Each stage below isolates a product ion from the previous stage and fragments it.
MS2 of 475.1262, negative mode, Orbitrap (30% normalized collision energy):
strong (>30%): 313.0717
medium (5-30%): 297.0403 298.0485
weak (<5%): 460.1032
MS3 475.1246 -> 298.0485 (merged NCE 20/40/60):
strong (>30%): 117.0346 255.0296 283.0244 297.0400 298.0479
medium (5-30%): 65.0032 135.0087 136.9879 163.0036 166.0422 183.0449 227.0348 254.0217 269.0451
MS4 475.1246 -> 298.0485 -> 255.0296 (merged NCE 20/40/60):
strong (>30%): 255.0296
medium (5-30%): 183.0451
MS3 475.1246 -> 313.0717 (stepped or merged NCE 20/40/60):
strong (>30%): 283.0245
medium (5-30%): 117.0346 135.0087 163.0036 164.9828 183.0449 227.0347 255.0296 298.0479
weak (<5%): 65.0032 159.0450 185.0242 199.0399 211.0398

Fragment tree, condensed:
C23H23O11- -(C7H13O5)-> C16H10O6- -(C2H3O)-> C14H7O5-
C23H23O11- -(C6H10O5)-> C17H13O6-
Question: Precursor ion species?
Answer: [M-H]-
Question: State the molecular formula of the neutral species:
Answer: C23H24O11
Question: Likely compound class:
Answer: Phenylpropanoids and polyketides > Flavonoids
Question: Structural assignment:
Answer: c1(OC)ccc(-c2cc(=O)c3c(O)c(OC)c(OC4OC(CO)C(O)C(O)C4O)cc3o2)cc1
Question: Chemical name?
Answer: linaroside
Question: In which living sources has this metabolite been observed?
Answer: Linaria sessilis, Linaria kokanica, Lantana camara, Linaria kurdica
